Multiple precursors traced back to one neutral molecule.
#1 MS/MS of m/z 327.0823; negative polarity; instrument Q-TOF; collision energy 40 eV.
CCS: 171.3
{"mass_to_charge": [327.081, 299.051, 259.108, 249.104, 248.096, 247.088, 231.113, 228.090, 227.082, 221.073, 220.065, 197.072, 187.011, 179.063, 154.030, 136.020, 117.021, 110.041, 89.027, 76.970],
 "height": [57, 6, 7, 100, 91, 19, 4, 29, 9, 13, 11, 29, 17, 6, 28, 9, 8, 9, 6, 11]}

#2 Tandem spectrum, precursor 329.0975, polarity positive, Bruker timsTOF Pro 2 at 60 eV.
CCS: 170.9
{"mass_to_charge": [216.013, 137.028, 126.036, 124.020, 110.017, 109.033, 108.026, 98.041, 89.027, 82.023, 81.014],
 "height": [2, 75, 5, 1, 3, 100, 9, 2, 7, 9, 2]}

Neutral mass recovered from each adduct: 328.0896 from 327.0823 as [M-H]-; 328.0902 from 329.0975 as [M+H]+.
1. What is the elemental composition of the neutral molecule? C14H17FN2O4S
2. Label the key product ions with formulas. from the [M+H]+ precursor, 108.026 C6H3FN+
3. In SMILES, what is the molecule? CS(=O)(=O)Nc1cc(C(=O)N2CCOCC23CC3)ccc1F
